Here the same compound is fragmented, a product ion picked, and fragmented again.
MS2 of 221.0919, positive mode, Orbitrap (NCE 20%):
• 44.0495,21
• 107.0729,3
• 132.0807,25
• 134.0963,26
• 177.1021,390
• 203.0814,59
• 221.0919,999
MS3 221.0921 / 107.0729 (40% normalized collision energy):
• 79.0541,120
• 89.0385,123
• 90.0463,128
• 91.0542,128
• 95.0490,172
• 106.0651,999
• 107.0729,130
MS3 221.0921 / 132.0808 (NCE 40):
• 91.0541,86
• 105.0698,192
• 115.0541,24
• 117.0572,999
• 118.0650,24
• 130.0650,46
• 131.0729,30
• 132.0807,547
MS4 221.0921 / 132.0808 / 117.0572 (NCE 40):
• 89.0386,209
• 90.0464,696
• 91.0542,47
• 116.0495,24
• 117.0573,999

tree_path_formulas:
C11H13N2O3+, minus C4H4NO3 gives C7H9N+
C11H13N2O3+, minus C2H3NO3 gives C9H10N+, minus CH3 gives C8H7N+
- Which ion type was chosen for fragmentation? [M+H]+
- Give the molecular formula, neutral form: C11H12N2O3
- Predicted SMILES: Cc1cc(C(=O)O)ccc1N1CCNC1=O
